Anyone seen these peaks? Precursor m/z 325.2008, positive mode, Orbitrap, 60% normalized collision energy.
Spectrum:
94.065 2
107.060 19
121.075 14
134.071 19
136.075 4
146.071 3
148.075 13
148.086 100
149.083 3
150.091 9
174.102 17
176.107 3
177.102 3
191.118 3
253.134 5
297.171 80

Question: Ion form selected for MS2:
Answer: [M+H]+
Question: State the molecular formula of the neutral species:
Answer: C19H24N4O
Question: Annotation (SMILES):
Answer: COc1cccc(N2CCN(c3cc(C4CCC4)ncn3)CC2)c1
